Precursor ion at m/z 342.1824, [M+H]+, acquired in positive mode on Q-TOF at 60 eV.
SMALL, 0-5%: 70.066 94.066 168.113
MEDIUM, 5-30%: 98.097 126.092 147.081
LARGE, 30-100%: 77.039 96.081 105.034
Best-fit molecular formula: C19H23N3O3
Which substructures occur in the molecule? tertiary amine; benzene ring; morpholine; pyrrolidine
Please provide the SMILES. c1ccc(C2(c3nc(C4CN5CCCC5CO4)no3)CCCO2)cc1
